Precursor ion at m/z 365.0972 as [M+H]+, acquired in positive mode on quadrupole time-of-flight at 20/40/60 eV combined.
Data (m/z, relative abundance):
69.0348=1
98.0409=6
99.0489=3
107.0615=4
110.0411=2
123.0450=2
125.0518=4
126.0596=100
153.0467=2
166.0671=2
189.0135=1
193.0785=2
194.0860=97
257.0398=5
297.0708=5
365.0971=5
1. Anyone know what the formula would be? C17H17FN2O4S
2. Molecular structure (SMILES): Cc1ccc(O)c(S(=O)(=O)Nc2ccc(F)c(NC(=O)C3CC3)c2)c1
3. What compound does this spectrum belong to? N-[2-fluoro-5-(2-hydroxy-5-methylbenzenesulfonamido)phenyl]cyclopropanecarboxamide
